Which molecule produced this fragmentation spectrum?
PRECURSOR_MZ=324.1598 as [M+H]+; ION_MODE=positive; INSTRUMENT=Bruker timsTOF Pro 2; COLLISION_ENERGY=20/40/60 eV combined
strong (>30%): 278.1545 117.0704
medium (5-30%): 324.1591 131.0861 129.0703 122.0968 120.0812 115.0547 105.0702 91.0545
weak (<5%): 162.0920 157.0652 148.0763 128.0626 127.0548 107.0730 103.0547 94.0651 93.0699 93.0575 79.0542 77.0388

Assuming [M+H]+, what neutral mass results? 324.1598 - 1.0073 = 323.1525 Da.
A 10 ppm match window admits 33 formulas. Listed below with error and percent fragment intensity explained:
C13H21N7OS -0.9 ppm, 70%
C20H21NO3 +1.2 ppm, 99%
C14H22N5O2P +4.4 ppm, 99%
C13H18FN7O2 +5.9 ppm, 71%
C16H17N7O +9.5 ppm, 70%
Equal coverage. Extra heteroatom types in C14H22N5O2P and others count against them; C20H21NO3 stands (+1.2 ppm, RDBE 11).
Working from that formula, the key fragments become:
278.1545 C19H20NO+, loss of formic acid (or H2O + CO) (CH2O2)
131.0861 C10H11+, loss of C10H11NO3
129.0703 C10H9+, loss of C10H13NO3
122.0968 C8H12N+, loss of C12H10O3
120.0812 C8H10N+, loss of C12H12O3
117.0704 C9H9+, loss of C11H13NO3
115.0547 C9H7+, loss of C11H15NO3
105.0702 C8H9+, loss of C12H13NO3
91.0545 C7H7+, loss of C13H15NO3; benzyl/tropylium
Conclusion: 2-{3-[2-(2,3-dihydro-1H-inden-1-yl)acetamido]phenyl}propanoic acid, C20H21NO3, CC(C(=O)O)c1cccc(NC(=O)CC2CCc3ccccc32)c1.
